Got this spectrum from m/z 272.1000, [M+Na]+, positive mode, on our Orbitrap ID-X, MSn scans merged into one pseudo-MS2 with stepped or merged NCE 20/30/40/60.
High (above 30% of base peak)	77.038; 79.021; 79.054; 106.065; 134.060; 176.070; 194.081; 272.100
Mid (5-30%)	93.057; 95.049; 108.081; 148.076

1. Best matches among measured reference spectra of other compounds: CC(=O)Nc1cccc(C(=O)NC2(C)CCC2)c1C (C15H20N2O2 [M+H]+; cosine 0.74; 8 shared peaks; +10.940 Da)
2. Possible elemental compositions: C12H15N3O3 (-2.3 ppm), C7H15F4N3O2 (+3.0 ppm), C12H18ClF2N (+4.8 ppm); 5 CHNOPSFCl formulas within 5 ppm
3. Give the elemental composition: C12H15N3O3
4. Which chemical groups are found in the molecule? carboxylic acid; pyridine; pyrazole
5. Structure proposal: c1(C)c2c(C)cc(=O)n(CCC(=O)O)c2nn1C
